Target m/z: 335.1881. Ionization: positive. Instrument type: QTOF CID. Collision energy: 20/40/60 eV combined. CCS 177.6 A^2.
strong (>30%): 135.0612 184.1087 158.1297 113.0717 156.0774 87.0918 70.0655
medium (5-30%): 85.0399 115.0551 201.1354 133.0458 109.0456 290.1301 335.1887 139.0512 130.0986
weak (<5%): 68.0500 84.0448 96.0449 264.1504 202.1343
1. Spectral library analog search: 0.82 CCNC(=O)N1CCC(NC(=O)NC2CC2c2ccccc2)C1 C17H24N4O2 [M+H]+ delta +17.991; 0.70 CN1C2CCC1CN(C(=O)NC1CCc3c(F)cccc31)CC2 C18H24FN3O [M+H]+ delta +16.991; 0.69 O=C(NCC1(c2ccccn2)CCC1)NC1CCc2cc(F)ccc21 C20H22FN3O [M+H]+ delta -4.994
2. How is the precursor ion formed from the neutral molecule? [M+H]+
3. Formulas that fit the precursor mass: C9H25ClF2N8O (+0.1 ppm), C17H23FN4O2 (+1.0 ppm), C15H28FN2O3P (-4.0 ppm), C20H22N4O (+4.4 ppm), C18H32Cl2O (-6.6 ppm); 31 CHNOPSFCl formulas within 10 ppm
4. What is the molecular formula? C17H23FN4O2
5. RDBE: 8
6. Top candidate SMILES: CCNC(=O)N1CCC(NC(=O)NC2CCc3ccc(F)cc32)C1
7. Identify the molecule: N-ethyl-3-{[(6-fluoro-2,3-dihydro-1H-inden-1-yl)carbamoyl]amino}pyrrolidine-1-carboxamide
